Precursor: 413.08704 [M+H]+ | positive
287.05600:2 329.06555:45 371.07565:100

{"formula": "C21H16O9", "fragments": "371.07565 C19H15O8+; 329.06555 C17H13O7+", "neutral_losses": "C2H2O (ketene) to 371.07565", "class": "Phenylpropanoids and polyketides / Flavonoids", "np_class": "Shikimates and Phenylpropanoids / Flavonoids", "groups": "ester; phenol; benzene ring", "name": "3,7,4'-Tri-O-Acetyl Kaempferol", "smiles": "CC(=O)Oc1ccc(-c2oc3cc(OC(C)=O)cc(O)c3c(=O)c2OC(C)=O)cc1", "instrument": "Orbitrap ID-X", "collision_energy": "NCE 20%"}
